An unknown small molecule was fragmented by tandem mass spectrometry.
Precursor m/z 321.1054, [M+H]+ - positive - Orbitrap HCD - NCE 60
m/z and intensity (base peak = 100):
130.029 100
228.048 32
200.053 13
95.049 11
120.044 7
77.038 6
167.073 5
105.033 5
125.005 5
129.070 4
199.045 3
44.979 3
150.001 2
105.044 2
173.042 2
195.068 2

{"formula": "C19H16N2OS", "smiles": "Cc1ccc(C2Nc3ccccc3C(=O)N2c2ccccc2)s1"}
